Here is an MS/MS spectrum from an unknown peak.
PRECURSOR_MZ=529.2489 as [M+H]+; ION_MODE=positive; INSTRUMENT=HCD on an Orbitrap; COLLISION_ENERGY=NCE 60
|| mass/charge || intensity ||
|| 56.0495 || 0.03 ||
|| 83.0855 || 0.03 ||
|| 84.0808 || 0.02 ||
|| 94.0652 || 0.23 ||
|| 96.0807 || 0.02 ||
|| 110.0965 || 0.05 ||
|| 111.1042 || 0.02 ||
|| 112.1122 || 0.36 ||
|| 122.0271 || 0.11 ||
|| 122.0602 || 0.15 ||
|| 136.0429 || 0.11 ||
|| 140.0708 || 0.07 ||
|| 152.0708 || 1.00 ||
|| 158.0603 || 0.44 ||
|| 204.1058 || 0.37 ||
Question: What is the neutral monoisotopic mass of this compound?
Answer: 528.2406
Question: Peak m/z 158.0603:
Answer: C10H8NO+
Question: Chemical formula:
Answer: C27H36N4O5S
Question: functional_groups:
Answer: amide, methoxy, sulfonamide, benzene ring, pyridine, indole, piperidine
Question: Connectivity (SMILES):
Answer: CCS(=O)(=O)N1CCC(C(C)n2c(C)c(C(=O)NCc3c(OC)cc(C)[nH]c3=O)c3ccccc32)CC1
